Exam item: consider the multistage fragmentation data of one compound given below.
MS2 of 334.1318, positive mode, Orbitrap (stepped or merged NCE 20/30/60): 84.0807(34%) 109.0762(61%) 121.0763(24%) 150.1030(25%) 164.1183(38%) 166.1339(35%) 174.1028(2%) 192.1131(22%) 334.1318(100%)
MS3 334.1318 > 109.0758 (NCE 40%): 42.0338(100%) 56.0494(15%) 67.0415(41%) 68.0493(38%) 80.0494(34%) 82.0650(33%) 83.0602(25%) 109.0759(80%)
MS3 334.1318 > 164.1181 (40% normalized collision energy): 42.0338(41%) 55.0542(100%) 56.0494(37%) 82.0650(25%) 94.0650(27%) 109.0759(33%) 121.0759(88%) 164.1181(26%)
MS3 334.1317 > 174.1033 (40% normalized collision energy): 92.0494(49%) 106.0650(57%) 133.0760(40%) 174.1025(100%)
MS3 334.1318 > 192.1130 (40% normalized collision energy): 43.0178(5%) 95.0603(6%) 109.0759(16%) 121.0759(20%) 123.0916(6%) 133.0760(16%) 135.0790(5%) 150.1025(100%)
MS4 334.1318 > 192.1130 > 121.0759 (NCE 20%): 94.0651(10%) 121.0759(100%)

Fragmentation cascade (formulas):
C17H21ClN3O2+ -(C11H12ClNO2)-> C6H9N2+
C17H21ClN3O2+ -(C8H7ClO2)-> C9H14N3+
C17H21ClN3O2+ -(C7H9ClO2)-> C10H12N3+
C17H21ClN3O2+ -(C7H7ClO)-> C10H14N3O+ -(C3H5NO)-> C7H9N2+
ADDUCT: [M+H]+
FORMULA: C17H20ClN3O2
SMILES: C1CN(C(=O)COc2ccccc2Cl)CCC1c1cnn(C)c1
NAME: 2-(2-chlorophenoxy)-1-[4-(1-methyl-1H-pyrazol-4-yl)piperidin-1-yl]ethan-1-one
